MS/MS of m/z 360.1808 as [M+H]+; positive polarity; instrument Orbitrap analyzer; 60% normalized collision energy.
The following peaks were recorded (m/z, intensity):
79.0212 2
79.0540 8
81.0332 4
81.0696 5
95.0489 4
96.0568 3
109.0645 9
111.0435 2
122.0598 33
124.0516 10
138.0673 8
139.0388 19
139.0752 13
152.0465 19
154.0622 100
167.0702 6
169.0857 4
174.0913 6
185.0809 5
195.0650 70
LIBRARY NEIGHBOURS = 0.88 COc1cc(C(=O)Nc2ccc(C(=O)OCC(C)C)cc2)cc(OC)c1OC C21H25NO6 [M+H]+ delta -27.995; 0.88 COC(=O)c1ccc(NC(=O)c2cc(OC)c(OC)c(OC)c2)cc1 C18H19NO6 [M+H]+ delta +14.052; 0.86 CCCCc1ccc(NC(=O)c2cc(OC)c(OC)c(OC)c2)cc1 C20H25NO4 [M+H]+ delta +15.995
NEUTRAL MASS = 359.1733
CANDIDATE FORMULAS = C20H25NO5 (+0.7 ppm), C10H23F2N7O5 (+1.8 ppm), C14H31Cl2N3O3 (-2.0 ppm), C14H26N5O4P (+3.6 ppm); 26 CHNOPSFCl formulas within 5 ppm
FORMULA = C20H25NO5
FRAGMENTS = 195.0650 C10H11O4+, 154.0622 C8H10O3+, 152.0465 C8H8O3+, 139.0752 C8H11O2+, 138.0673 C8H10O2+, 124.0516 C7H8O2+, 122.0598 C7H8NO+, 109.0645 C7H9O+
SMILES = COc1cc(C(=O)Nc2cc(C)c(O)cc2C(C)C)cc(OC)c1OC
